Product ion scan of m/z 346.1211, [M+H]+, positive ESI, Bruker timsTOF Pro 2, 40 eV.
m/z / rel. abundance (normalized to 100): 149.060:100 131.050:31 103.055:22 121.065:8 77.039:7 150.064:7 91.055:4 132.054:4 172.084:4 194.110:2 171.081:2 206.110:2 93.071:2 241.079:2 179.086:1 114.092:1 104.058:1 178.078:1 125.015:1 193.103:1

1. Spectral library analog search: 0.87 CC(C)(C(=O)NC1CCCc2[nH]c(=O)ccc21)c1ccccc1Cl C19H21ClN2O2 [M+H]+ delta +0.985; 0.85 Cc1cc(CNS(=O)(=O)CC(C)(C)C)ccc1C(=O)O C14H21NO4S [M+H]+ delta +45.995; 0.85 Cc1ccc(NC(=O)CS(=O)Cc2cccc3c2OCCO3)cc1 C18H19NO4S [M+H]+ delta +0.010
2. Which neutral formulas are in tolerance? C19H20ClNO3 (+1.9 ppm), C18H17F2N3S (+7.8 ppm), C14H18ClF2N5O (-8.6 ppm); 76 CHNOPSFCl formulas within 10 ppm
3. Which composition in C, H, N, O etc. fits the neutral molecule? C19H20ClNO3
4. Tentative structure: O=C(c1ccc(C)c(CO)c1)N1CCOC(c2ccccc2Cl)C1
